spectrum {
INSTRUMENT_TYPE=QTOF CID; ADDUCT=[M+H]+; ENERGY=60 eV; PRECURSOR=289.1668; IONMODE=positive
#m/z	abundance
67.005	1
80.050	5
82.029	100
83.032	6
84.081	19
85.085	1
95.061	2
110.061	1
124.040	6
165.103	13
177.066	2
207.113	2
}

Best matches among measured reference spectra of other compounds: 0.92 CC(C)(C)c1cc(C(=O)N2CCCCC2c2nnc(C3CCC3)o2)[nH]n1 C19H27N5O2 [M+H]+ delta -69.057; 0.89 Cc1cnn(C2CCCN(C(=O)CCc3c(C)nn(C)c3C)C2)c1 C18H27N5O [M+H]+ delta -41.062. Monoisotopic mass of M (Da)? 288.1586. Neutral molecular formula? C15H20N4O2. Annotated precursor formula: C15H21N4O2+. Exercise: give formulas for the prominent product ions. 165.103 C9H13N2O+, 124.040 C6H6NO2+, 84.081 C5H10N+, 82.029 C4H4NO+, 80.050 C5H6N+. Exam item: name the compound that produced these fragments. 3,5-dimethyl-4-{2-[(4-methyl-1H-pyrazol-1-yl)methyl]pyrrolidine-1-carbonyl}-1,2-oxazole. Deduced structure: Cc1cnn(CC2CCCN2C(=O)c2c(C)noc2C)c1.
